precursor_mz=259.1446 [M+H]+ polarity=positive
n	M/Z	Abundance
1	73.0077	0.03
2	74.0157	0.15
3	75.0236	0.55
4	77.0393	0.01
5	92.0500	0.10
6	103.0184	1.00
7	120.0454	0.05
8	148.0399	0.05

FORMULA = C15H18N2O2
NAME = N1-{1'-methyl-[1,1'-bi(cyclopropane)]-1-yl}benzene-1,4-dicarboxamide
SMILES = c1(C(=O)NC2(C3(C)CC3)CC2)ccc(C(N)=O)cc1
INSTRUMENT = Bruker timsTOF Pro 2
COLLISION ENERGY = 60 eV
CCS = 164.9
